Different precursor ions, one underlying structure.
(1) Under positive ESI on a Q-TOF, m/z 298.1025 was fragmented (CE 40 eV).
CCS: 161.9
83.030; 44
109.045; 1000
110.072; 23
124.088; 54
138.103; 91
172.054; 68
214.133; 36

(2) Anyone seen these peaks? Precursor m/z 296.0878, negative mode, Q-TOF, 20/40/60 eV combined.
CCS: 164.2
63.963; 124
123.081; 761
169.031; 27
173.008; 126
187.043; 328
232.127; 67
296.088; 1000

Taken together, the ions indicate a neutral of 297.0952 from 298.1025 as [M+H]+; 297.0951 from 296.0878 as [M-H]-.
Q: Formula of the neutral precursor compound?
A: C13H16FN3O2S
Q: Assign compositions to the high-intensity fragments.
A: from the [M+H]+ precursor, 109.045 C7H6F+
Q: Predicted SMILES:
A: CCc1[nH]nc(NS(=O)(=O)Cc2ccc(F)cc2)c1C
